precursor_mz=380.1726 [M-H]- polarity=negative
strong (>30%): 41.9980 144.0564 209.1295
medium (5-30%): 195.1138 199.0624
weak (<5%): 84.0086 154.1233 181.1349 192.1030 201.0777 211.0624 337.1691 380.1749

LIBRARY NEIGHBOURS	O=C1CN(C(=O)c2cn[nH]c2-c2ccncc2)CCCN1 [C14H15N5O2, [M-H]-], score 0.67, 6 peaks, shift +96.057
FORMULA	C20H23N5O3
FRAGMENTS	209.1295 C11H17N2O2-; 199.0624 C10H7N4O-; 195.1138 C10H15N2O2-; 144.0564 C8H6N3-; 41.9980 CNO-
GROUPS	amide; imide; urea; benzene ring
SMILES	CC1CC(C)CC2(C1)NC(=O)N(CC(=O)Nc1ccc3nccnc3c1)C2=O
INSTRUMENT	Orbitrap ID-X
COLLISION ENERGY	NCE 45
